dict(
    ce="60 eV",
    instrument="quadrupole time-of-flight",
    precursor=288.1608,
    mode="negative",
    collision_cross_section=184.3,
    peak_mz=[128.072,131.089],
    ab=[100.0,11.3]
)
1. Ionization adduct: [M-H]-
2. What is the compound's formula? C17H23NO3
3. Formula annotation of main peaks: 128.072 C6H10NO2-
4. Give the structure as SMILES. Cc1cc(C)cc(CCC(=O)N2CCCC(C(=O)O)C2)c1
5. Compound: 1-[3-(3,5-dimethylphenyl)propanoyl]piperidine-3-carboxylic acid
